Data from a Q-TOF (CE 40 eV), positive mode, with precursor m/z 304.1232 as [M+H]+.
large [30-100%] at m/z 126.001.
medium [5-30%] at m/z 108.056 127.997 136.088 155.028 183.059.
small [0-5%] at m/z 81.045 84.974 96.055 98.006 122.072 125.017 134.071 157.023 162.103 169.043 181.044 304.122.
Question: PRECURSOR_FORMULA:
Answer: C14H18N5OS+
Question: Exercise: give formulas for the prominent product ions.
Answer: 183.059 C8H11N2OS+; 155.028 C6H7N2OS+; 136.088 C7H10N3+; 126.001 C5H4NOS+; 108.056 C5H6N3+
Question: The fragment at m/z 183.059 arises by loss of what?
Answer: C6H7N3
Question: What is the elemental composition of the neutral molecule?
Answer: C14H17N5OS
Question: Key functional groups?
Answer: amide; thiazole
Question: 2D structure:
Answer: c1sc(C)nc1C(=O)N1CCCN(c2cccnn2)CC1
